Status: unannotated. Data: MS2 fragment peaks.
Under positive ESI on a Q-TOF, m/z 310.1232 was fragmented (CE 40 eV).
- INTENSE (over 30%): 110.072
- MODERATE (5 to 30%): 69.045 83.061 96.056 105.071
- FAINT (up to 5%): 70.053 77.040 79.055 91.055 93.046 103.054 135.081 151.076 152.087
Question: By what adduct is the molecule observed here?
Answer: [M+H]+
Question: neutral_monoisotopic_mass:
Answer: 309.1147
Question: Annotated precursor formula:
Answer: C14H20N3O3S+
Question: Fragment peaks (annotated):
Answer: 110.072 C5H8N3+; 105.071 C8H9+; 96.056 C4H6N3+; 83.061 C4H7N2+; 69.045 C3H5N2+
Question: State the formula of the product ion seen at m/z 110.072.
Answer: C5H8N3+
Question: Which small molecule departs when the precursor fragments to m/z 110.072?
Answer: C9H12O3S
Question: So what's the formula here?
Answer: C14H19N3O3S
Question: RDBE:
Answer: 7
Question: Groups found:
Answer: methoxy, sulfonamide, benzene ring, pyrazole
Question: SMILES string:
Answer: COc1c(C)cc(S(=O)(=O)N(C)c2cnn(C)c2)cc1C
